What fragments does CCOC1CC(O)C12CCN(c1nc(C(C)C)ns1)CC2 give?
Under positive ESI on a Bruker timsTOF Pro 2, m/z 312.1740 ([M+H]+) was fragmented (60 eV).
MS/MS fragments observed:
mass,Abund,label
70.065,0.39,C4H8N+
77.039,0.93,C6H5+
79.054,0.58,C6H7+
82.065,0.59,C5H8N+
83.049,1.00,C5H7O+
87.001,0.29,C2H3N2S+
91.054,0.58,C7H7+
94.065,0.42,C6H8N+
102.037,0.59,
129.049,0.82,C5H9N2S+
156.060,0.74,C6H10N3S+
210.107,0.52,C10H16N3S+
Collision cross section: 176.4
